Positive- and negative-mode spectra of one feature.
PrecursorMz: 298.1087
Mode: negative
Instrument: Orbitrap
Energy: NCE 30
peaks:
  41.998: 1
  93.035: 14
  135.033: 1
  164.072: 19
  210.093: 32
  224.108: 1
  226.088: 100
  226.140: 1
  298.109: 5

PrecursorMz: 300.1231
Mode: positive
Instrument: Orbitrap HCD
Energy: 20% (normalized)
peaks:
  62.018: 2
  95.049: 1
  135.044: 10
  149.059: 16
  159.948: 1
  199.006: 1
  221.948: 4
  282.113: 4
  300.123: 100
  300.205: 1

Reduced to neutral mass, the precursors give 299.1160 from 298.1087 as [M-H]-; 299.1158 from 300.1231 as [M+H]+.
Question: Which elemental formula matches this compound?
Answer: C17H17NO4
Question: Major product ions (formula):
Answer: from the [M-H]- precursor, 226.088 C14H12NO2-; 210.093 C14H12NO-; 164.072 C9H10NO2-; 93.035 C6H5O-
Question: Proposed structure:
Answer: CCOc1ccc(C(=O)NCc2cccc(C(=O)O)c2)cc1
